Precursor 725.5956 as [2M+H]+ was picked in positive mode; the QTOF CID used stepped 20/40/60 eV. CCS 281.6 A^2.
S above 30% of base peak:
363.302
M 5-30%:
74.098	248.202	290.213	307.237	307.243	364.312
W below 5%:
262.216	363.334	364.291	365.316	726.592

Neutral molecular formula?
C22H38N2O2
Proposed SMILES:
CC(C)(C)NC(=O)CC12CC3CC(CC(CC(=O)NC(C)(C)C)(C3)C1)C2
